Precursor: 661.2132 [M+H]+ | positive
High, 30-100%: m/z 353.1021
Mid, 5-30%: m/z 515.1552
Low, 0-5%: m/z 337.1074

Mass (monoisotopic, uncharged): 660.2054
Neutral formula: C32H36O15
What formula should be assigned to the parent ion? C32H37O15+
Which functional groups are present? phenol, alcohol, glycoside, benzene ring
Connectivity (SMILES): CC1OC(OCC2OC(OCC3(C)C=Cc4c(cc5occ(-c6ccc(O)cc6)c(=O)c5c4O)O3)C(O)C(O)C2O)C(O)C(O)C1O
Which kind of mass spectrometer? Orbitrap ID-X
Which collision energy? 15% (normalized)
